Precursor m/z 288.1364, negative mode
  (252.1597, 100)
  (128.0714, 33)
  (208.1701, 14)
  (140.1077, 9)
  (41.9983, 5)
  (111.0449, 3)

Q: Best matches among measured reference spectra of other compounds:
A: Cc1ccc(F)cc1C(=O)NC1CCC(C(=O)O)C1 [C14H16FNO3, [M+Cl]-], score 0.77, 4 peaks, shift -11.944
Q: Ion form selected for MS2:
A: [M+Cl]-
Q: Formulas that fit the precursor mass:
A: C8H24N5O2P (+0.9 ppm), C12H25F2NS (-2.3 ppm), C14H23NO3 (-3.1 ppm); 5 CHNOPSFCl formulas within 5 ppm
Q: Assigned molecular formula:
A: C14H23NO3
Q: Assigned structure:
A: O=C(O)C1CCC(NC(=O)C2CCCCCC2)C1
Q: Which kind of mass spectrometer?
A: Orbitrap ID-X, MSn scans merged into one pseudo-MS2
Q: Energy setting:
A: NCE 15/20/40/60 merged
